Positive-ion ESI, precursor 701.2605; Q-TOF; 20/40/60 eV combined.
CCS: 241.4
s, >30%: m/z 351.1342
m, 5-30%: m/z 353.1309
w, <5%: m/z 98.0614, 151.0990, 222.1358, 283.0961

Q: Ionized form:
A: [2M+H]+
Q: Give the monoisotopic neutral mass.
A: 350.1258
Q: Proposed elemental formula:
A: C15H19ClN6O2
Q: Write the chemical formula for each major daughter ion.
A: 222.1358 C10H16N5O+
Q: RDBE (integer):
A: 9
Q: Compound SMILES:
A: C1c2nnc(C)n2CC(C(=O)NCCOc2cncc(Cl)c2)N1C
